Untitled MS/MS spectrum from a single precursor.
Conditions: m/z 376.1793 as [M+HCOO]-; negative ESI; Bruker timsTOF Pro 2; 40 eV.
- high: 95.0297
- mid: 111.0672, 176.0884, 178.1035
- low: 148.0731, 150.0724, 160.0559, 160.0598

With [M+HCOO]- as the ion type, we get M = 376.1793 - 44.9982 = 331.1811.
Exam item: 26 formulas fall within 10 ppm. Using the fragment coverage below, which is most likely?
C17H22FN5O +0.8 ppm, 100%
C14H23F2N5O2 -2.7 ppm, 97%
C12H25N7O2S +6.2 ppm, 100%
C14H26FN5OS -9.4 ppm, 100%
Candidates C17H22FN5O and C12H25N7O2S share identical fragment coverage; final call C17H22FN5O (+0.8 ppm, RDBE 9).
Which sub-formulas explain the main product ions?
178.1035 C11H13FN-, loss of C7H10N4O3
176.0884 C11H11FN-, loss of C7H12N4O3
160.0559 C10H7FN-, loss of C8H16N4O3
111.0672 C4H7N4-, loss of C14H16FNO3
95.0297 C6H4F-, loss of C12H19N5O3
Hence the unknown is CC(C)c1nnnn1CC(=O)N(C)C(c1ccc(F)cc1)C1CC1, corresponding to C17H22FN5O.
Exact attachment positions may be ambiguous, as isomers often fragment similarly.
